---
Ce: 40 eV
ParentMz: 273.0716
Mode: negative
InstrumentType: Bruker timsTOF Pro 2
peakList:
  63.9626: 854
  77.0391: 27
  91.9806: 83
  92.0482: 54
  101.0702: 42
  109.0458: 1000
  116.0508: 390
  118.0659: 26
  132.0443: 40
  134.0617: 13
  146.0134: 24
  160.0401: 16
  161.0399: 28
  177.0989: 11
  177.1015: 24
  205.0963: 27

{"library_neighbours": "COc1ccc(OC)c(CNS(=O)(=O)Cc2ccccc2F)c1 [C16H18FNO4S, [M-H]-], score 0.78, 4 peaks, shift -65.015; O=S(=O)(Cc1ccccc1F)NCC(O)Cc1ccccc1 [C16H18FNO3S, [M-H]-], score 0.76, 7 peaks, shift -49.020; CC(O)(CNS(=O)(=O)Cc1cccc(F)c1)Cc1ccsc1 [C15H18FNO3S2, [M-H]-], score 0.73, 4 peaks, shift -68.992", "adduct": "[M-H]-", "formula": "C11H15FN2O3S", "precursor_ion": "C11H14FN2O3S-", "fragments": "109.0458 C7H6F-; 101.0702 C4H9N2O-; 91.9806 CH2NO2S-; 63.9626 O2S-", "smiles": "CCNC(=O)CNS(=O)(=O)Cc1ccccc1F", "name": "N-ethyl-2-[(2-fluorophenyl)methanesulfonamido]acetamide"}
